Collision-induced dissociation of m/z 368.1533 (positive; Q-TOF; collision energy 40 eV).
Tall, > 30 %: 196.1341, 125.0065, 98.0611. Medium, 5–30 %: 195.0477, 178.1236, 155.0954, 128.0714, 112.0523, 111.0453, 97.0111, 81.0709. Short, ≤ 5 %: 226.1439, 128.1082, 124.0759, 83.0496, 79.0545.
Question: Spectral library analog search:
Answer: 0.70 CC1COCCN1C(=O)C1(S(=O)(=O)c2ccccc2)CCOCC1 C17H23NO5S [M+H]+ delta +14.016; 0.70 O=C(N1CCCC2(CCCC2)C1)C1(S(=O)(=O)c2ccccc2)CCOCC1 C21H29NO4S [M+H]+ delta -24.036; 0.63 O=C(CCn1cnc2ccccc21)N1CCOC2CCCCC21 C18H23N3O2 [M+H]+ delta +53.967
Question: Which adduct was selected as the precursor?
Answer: [M+H]+
Question: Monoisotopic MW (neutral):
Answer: 367.1453
Question: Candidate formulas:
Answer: C13H24Cl2FN7 (+1.6 ppm), C18H25NO5S (+1.9 ppm), C11H19F6N5O2 (+4.7 ppm), C14H25NO10 (-5.0 ppm), C19H26FNOS2 (+5.6 ppm); 74 CHNOPSFCl formulas within 10 ppm
Question: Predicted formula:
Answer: C18H25NO5S
Question: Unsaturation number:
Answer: 7
Question: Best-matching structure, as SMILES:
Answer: CC1(C)C(O)CC1NC(=O)C1(S(=O)(=O)c2ccccc2)CCOCC1
Question: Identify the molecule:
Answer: 4-(benzenesulfonyl)-N-(3-hydroxy-2,2-dimethylcyclobutyl)oxane-4-carboxamide
